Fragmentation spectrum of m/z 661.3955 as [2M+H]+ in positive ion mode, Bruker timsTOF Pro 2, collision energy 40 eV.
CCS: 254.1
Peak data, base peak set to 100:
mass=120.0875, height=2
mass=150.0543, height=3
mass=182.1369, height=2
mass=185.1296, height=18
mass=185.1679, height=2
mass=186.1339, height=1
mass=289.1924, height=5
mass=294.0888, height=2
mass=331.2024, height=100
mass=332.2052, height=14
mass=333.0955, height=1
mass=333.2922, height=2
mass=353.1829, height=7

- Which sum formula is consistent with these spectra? C19H26N2O3
- Candidate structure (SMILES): CC(=O)N1CCOC2CCN(C(=O)Cc3cc(C)ccc3C)CC21
